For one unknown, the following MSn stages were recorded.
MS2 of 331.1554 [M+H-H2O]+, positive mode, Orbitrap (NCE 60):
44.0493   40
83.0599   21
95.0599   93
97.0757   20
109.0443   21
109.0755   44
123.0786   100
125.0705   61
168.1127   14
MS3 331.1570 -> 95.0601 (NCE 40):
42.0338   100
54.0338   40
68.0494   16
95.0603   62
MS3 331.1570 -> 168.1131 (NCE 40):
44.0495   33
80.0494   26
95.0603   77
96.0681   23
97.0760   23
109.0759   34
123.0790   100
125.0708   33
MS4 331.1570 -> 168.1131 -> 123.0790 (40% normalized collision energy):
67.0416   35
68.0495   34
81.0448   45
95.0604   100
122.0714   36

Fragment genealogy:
C17H20FN4O2+ -(C12H13FN2O2)-> C5H7N2+
C17H20FN4O2+ -(C9H6FNO)-> C8H14N3O+ -(C2H5O)-> C6H9N3+
Formula	C17H21FN4O3
Smiles	Cn1cc(C2CN(C(=O)NCc3ccc(CO)c(F)c3)CCO2)cn1
